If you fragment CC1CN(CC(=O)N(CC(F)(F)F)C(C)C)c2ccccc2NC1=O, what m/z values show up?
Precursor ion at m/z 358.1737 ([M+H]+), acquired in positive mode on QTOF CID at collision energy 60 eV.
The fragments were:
(92.0502, 27);
(106.0657, 3);
(118.0531, 5);
(119.0609, 12) (C7H7N2+);
(131.0607, 2) (C8H7N2+);
(132.0686, 9) (C8H8N2+);
(133.0765, 100) (C8H9N2+);
(156.0687, 5) (C10H8N2+);
(159.0921, 5) (C10H11N2+);
(171.0922, 10) (C11H11N2+)
